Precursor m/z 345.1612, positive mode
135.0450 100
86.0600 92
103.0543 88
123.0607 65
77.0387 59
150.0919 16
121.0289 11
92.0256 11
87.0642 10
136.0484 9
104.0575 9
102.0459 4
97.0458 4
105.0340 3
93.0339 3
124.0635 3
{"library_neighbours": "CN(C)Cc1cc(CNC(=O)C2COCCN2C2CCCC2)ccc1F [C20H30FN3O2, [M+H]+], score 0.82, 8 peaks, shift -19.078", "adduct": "[M+H]+", "neutral_mass": "344.1536", "candidate_formulas": "C19H21FN2O3 (+0.9 ppm), C12H27ClFN4O2P (-1.4 ppm), C17H18F2N6 (-6.3 ppm); 61 CHNOPSFCl formulas within 10 ppm", "formula": "C19H21FN2O3", "fragments": "123.0607 C8H8F+, 121.0289 C7H5O2+, 103.0543 C8H7+, 86.0600 C4H8NO+, 77.0387 C6H5+", "diagnostic_ions": "105.0340 = benzoyl, 77.0387 = phenyl", "smiles": "CN(C)C(=O)COc1ccccc1C(=O)NCCc1cccc(F)c1", "instrument": "Bruker timsTOF Pro 2", "collision_energy": "60 eV", "ccs": "181.7"}
